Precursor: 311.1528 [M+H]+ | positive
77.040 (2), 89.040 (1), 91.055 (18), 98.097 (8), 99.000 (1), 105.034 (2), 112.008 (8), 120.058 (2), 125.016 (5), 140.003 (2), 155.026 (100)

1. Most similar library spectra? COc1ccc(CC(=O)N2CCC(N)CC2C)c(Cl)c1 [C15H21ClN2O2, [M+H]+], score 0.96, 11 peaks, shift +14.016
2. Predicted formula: C16H23ClN2O2
3. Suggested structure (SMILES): CNCC1CCCN(C(=O)Cc2ccc(OC)cc2Cl)C1
4. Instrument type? Bruker timsTOF Pro 2
5. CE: 60 eV
6. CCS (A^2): 170.8
